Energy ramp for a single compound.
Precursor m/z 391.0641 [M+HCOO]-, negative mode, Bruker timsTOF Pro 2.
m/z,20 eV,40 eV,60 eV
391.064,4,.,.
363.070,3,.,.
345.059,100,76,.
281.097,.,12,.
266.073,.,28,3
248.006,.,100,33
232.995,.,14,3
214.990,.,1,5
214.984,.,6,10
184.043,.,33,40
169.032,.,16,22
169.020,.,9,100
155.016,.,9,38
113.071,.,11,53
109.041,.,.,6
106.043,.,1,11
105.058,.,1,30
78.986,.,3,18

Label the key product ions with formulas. 345.059 C13H17N2O5S2-, 248.006 C8H10NO4S2-, 232.995 C8H9O4S2-, 184.043 C8H10NO2S-, 169.032 C8H9O2S-, 155.016 C7H7O2S-, 113.071 C5H9N2O-, 78.986 CH3O2S-. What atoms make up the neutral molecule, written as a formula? C13H18N2O5S2. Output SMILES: Cc1ccc(S(C)(=O)=O)cc1S(=O)(=O)N1CC(CC(N)=O)C1.
